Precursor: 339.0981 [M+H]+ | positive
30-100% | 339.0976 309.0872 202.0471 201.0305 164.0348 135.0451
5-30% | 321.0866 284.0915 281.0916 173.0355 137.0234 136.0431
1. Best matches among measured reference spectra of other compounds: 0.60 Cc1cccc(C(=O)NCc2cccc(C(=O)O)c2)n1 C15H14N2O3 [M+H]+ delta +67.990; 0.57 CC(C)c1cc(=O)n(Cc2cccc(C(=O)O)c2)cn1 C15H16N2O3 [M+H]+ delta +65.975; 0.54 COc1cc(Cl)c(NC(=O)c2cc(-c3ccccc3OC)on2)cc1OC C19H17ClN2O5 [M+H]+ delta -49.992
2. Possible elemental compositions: C18H14N2O5 (+1.6 ppm), C7H18F3N6O2PS (+1.9 ppm), C11H17ClF2N6S (+4.8 ppm), C9H19ClF3N4O2P (+6.5 ppm); 96 CHNOPSFCl formulas within 10 ppm
3. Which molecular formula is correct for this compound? C18H14N2O5
4. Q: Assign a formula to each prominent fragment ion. 309.0872 C17H13N2O4+, 201.0305 C10H5N2O3+, 164.0348 C8H6NO3+
5. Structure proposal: COc1ccccc1-c1cc(C(=O)Nc2ccc3c(c2)OCO3)no1
6. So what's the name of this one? N-(1,3-dioxaindan-5-yl)-5-(2-methoxyphenyl)-1,2-oxazole-3-carboxamide
7. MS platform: Bruker timsTOF Pro 2
8. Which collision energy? 20 eV
9. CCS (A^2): 172.7
